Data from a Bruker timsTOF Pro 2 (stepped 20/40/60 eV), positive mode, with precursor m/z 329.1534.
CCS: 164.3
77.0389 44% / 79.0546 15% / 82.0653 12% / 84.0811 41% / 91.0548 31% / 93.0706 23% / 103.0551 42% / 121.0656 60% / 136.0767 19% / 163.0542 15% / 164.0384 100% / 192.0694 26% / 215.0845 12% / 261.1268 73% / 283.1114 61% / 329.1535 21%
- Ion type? [M+H]+
- Calculate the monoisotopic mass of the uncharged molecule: 328.1457
- Deduce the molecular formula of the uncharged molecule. C15H24N2O4S
- Determine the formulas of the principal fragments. 283.1114 C13H19N2O3S+; 261.1268 C11H21N2O3S+; 164.0384 C5H10NO3S+; 121.0656 C8H9O+; 77.0389 C6H5+
- Diagnostic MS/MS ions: 84.0811 = tetrahydropyridinium (piperidine type)
- How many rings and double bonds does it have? 5
- Structure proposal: CCOC1CCCN(S(=O)(=O)N2CCCC2c2ccco2)C1
- Name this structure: 3-ethoxy-1-{[2-(furan-2-yl)pyrrolidin-1-yl]sulfonyl}piperidine
